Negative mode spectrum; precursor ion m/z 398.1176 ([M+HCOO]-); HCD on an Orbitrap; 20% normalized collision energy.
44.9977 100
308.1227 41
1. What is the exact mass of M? 353.1209
2. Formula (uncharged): C16H20FN3O3S
3. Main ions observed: 308.1227 C15H19FN3OS-, 44.9977 CHO2-
4. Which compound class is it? Thiomorpholines
5. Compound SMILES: CC(=O)NCC1CN(c2ccc(N3CCSCC3)c(F)c2)C(=O)O1
6. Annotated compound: Sutezolid
